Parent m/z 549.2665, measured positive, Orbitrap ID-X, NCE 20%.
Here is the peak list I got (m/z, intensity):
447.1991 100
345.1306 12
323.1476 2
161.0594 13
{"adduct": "[M+Na]+", "neutral_mass": "526.2778", "formula": "C27H42O10", "precursor_ion": "C27H42NaO10+", "rdbe": "7", "groups": "ester; alcohol", "smiles": "C(=O)(CC(C)C)OC1OC=C(COC(=O)CC(C)C)C2CC(OC(C)=O)C(O)(COC(=O)CC(C)C)C12"}
